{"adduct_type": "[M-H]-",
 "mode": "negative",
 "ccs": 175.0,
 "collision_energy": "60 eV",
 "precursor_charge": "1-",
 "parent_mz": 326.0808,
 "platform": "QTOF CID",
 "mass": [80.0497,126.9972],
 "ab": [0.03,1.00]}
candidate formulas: C16H14ClN5O (-1.9 ppm), C15H18ClNO5 (+2.2 ppm), C21H13NO3 (-4.5 ppm), C8H14F5N3O5 (+8.3 ppm); 65 CHNOPSFCl formulas within 10 ppm
formula: C15H18ClNO5
fragments: 126.9972 C6H4ClO-, 80.0497 C5H6N-
groups: carboxylic acid; amide; methoxy; benzene ring; pyrrolidine; aryl chloride
smiles: COCC1(C(=O)O)CCCN1C(=O)COc1ccccc1Cl
